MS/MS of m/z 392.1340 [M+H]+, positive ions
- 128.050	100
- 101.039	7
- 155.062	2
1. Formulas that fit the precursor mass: C12H22Cl2F3N7 (+0.4 ppm), C20H25NO3S2 (-2.2 ppm), C18H16F3N5O2 (+2.8 ppm), C15H22F5NO3S (+6.8 ppm); 127 CHNOPSFCl formulas within 10 ppm
2. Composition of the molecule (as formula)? C18H16F3N5O2
3. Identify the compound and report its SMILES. O=C(c1nccc2ccccc12)N1CCOCC1c1ncn(CC(F)(F)F)n1
4. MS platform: Bruker timsTOF Pro 2
5. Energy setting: 60 eV
6. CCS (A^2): 185.4
